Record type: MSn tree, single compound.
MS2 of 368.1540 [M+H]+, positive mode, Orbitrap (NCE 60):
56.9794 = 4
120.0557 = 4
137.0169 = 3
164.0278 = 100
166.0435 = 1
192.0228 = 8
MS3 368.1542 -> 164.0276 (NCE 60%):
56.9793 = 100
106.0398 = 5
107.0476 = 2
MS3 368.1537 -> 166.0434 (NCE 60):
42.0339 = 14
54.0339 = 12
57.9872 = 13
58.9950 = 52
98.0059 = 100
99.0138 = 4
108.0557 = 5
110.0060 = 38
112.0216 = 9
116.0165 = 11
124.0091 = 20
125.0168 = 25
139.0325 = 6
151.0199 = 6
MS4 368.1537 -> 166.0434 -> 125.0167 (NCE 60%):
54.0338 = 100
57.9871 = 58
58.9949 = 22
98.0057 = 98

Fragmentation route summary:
C19H22N5OS+ -(C12H16N2O)-> C7H6N3S+
C19H22N5OS+ -(C12H14N2O)-> C7H8N3S+ -(C2H3N)-> C5H5N2S+
formula	C19H21N5OS
name	1-[(3R,4R)-1-[2-(1-methyl-1H-pyrazol-4-yl)-1,3-thiazole-5-carbonyl]-4-phenylpyrrolidin-3-yl]methanamine
smiles	Cn1cc(-c2ncc(C(=O)N3CC(CN)C(c4ccccc4)C3)s2)cn1
